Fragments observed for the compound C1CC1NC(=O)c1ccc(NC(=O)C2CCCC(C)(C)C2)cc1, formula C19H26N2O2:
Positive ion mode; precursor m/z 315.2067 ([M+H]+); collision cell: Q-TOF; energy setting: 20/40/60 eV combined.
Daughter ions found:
65.038 | 3; 69.069 | 7; 92.050 | 22; 111.117 | 7
120.045 | 100; 121.029 | 3; 258.150 | 88; 315.207 | 6
CCS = 192.4
